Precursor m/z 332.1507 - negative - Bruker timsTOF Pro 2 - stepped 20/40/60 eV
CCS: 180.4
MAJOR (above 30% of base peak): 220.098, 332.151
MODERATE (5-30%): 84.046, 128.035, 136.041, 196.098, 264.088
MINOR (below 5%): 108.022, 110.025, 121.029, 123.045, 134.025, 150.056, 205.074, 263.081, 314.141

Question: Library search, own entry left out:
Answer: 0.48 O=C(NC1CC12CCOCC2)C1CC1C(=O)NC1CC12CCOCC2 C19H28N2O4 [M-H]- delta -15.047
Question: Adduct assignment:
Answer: [M-H]-
Question: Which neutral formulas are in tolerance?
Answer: C18H23NO5 (+1.1 ppm), C11H20F5N5O (-2.5 ppm), C12H25F2NO7 (-5.8 ppm), C8H25Cl2N9O (+6.2 ppm); 39 CHNOPSFCl formulas within 10 ppm
Question: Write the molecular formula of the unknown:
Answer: C18H23NO5
Question: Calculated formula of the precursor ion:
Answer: C18H22NO5-
Question: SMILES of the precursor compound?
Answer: C1CCCC1Oc1c(CNC(=O)C2CC2C(=O)O)cccc1OC
Question: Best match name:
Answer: 2-({[2-(cyclopentyloxy)-3-methoxyphenyl]methyl}carbamoyl)cyclopropane-1-carboxylic acid
